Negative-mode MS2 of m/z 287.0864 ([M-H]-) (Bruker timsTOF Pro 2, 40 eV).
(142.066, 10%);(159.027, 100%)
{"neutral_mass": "288.0932", "formula": "C15H16N2O2S", "precursor_ion": "C15H15N2O2S-", "fragments": "159.027 C10H7S-", "groups": "amide, imide, urea, thioether, benzene ring", "smiles": "CNC(=O)NC(=O)C(C)Sc1ccc2ccccc2c1"}
